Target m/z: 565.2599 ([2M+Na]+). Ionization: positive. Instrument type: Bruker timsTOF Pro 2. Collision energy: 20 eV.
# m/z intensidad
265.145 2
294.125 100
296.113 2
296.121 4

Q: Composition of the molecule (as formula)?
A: C12H21N3O2S
Q: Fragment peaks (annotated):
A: 294.125 C12H21N3NaO2S+
